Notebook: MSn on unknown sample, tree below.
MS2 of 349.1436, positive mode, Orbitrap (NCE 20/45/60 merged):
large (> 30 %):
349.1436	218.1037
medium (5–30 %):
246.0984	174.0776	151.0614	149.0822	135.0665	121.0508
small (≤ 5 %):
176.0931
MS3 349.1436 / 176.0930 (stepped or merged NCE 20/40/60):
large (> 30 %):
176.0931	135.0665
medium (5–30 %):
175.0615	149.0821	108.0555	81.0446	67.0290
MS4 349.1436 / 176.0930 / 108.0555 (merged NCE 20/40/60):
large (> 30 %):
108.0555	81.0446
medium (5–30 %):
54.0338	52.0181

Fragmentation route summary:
C15H21N6O2S+, minus C7H11NO2S gives C8H10N5+
1. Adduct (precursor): [M+H]+
2. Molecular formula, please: C15H20N6O2S
3. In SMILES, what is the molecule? Cc1nnc2c(N3CCOC(C(=O)N4CCSCC4)C3)nccn12
